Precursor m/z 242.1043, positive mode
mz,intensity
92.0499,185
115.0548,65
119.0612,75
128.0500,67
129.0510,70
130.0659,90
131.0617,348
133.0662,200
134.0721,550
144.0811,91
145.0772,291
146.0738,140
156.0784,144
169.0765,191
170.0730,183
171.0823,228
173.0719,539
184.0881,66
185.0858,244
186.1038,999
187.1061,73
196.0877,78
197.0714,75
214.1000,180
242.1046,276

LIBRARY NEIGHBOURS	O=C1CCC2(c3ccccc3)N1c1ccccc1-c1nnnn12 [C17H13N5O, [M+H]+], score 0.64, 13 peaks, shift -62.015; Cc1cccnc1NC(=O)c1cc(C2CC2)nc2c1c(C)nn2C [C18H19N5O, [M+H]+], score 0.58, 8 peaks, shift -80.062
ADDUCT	[M+H]+
FORMULA	C12H11N5O
SMILES	CC12CCC(=O)N1c1ccccc1-c1nnnn12
NAME	6-methyl-2,7,8,9,10-pentaazatetracyclo[10.4.0.0^{2,6}.0^{7,11}]hexadeca-1(16),8,10,12,14-pentaen-3-one
INSTRUMENT	Bruker timsTOF Pro 2
COLLISION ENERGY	20/40/60 eV combined
CCS	149.8
